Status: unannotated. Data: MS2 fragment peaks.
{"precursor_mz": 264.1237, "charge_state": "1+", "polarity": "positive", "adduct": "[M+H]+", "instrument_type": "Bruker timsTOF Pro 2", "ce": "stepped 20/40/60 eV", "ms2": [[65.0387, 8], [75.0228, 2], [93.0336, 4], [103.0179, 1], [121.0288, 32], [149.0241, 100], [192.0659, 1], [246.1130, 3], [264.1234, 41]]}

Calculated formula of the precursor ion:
C14H18NO4+
Which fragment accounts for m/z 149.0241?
C8H5O3+
How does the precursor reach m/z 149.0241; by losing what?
C6H13NO
Determine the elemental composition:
C14H17NO4
Unsaturation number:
7
Give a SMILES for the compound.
CN(CC1CCOC1)C(=O)c1cccc(C(=O)O)c1
